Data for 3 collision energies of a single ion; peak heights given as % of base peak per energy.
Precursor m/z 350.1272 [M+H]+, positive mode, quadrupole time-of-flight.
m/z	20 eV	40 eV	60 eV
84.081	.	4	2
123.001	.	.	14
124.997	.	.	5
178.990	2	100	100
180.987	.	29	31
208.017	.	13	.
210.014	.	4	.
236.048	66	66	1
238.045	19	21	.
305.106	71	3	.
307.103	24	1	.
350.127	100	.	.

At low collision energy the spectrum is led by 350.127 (C17H21ClN3O3+); at high energy, 178.990 (C9H4ClO2+) takes over.
Question: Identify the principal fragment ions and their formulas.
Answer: 305.106 C16H18ClN2O2+, 236.048 C12H11ClNO2+, 208.017 C10H7ClNO2+, 178.990 C9H4ClO2+, 123.001 C7H4Cl+
Question: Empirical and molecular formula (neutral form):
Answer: C17H20ClN3O3
Question: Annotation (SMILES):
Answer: NC(=O)C1CCCN1CCCNC(=O)c1cc2cc(Cl)ccc2o1
